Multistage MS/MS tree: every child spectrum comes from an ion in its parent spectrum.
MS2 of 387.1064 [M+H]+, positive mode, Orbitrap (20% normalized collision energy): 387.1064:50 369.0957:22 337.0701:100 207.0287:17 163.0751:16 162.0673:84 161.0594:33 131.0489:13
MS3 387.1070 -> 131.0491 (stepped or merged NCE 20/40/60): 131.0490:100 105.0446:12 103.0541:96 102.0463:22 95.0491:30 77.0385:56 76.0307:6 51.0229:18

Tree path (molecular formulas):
C20H19O8+ -(C11H12O7)-> C9H7O+
Which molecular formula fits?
C20H18O8
Compound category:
Coumarinolignans
What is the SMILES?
COc1cc(C2Oc3c(OC)cc4ccc(=O)oc4c3OC2CO)ccc1O
Compound:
Cleomiscosin A
What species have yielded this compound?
Hibiscus taiwanensis, Brucea javanica, Jatropha multifida and 9 more
